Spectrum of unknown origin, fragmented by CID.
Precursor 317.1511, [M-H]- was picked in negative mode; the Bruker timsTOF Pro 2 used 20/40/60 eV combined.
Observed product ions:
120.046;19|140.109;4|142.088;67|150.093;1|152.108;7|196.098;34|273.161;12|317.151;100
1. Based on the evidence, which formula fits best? C17H22N2O4
2. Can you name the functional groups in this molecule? carboxylic acid; amide; benzene ring
3. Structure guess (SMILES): C(CC(=O)NC1(C(=O)O)CCCCC1)NC(=O)c1ccccc1
